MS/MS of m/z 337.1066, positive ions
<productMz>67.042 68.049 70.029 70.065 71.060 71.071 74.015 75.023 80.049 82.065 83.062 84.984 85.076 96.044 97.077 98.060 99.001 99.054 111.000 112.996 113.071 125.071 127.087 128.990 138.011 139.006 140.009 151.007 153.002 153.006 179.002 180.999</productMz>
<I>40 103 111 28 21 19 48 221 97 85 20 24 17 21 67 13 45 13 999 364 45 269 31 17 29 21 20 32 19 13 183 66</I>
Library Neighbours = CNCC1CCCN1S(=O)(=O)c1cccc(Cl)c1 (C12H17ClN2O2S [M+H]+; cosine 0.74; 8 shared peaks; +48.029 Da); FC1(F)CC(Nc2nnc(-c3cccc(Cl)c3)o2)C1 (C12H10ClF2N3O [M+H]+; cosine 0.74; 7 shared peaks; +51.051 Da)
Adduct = [M+H]+
Neutral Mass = 336.0989
Formula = C15H17ClN4O3
Fragments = 179.002 C8H4ClN2O+; 125.071 C6H9N2O+; 111.000 C6H4Cl+; 75.023 C6H3+; 70.029 C3H4NO+
Groups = amide, methoxy, benzene ring, piperazine, aryl chloride
Smiles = O(C)CC(=O)N1CCN(c2nc(-c3cccc(Cl)c3)no2)CC1
Instrument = Bruker timsTOF Pro 2
Collision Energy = 60 eV
Ccs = 180.0
